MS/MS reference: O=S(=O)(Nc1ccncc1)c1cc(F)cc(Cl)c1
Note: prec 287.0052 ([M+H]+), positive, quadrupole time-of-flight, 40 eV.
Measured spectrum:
m/z = 67.0420 int = 26
m/z = 93.0452 int = 3
m/z = 94.0530 int = 100
m/z = 96.0449 int = 3
